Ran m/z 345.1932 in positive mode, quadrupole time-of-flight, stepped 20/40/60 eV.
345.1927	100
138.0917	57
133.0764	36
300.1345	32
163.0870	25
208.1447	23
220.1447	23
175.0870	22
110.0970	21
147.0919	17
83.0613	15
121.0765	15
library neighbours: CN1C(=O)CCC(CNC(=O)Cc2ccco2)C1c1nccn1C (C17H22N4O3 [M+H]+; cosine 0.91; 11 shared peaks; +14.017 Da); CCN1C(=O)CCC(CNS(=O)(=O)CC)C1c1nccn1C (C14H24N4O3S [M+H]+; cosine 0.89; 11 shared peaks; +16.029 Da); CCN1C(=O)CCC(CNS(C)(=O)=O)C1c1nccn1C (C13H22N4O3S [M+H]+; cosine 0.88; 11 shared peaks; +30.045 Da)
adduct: [M+H]+
neutral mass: 344.1848
formula: C18H24N4O3
neutral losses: C2H7N (dimethylamine or ethylamine) to 300.1345
groups: amide, lactam, furan, imidazole
smiles: CCN1C(=O)CCC(CNC(=O)Cc2ccco2)C1c1nccn1C
